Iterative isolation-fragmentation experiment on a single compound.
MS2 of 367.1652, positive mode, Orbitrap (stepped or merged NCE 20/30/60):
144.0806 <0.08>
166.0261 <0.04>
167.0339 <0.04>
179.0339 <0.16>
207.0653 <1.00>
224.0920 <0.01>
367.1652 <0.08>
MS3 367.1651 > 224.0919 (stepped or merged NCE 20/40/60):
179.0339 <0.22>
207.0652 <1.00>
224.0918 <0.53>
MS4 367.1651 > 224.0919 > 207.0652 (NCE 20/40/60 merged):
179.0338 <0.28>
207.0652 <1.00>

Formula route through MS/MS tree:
C21H23N2O4+ -(C10H9N)-> C11H14NO4+ -(H3N)-> C11H11O4+
Ionized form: [M+H]+
Molecular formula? C21H22N2O4
Chemical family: Indoles and derivatives
Structure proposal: c1c2c(cc(C(=O)NCCc3c[nH]c4ccccc34)c1OC)OCCCO2
Compound: N-[2-(1H-indol-3-yl)ethyl]-8-methoxy-3,4-dihydro-2H-1,5-benzodioxepine-7-carboxamide
